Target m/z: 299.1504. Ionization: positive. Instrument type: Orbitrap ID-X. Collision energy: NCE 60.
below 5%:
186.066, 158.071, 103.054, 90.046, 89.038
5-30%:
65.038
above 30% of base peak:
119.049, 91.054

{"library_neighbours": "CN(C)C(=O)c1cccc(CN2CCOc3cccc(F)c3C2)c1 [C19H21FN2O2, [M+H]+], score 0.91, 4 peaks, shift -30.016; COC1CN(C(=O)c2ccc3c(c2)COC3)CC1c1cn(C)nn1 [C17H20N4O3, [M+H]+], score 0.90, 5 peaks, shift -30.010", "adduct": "[M+H]+", "formula": "C16H18N4O2", "fragments": "119.049 C8H7O+, 91.054 C7H7+, 65.038 C5H5+", "diagnostic_ions": "91.054 = benzyl/tropylium", "groups": "amide, benzene ring, pyrrolidine", "smiles": "O=C(c1cccc(Cn2ccnn2)c1)N1CC2COCC2C1"}
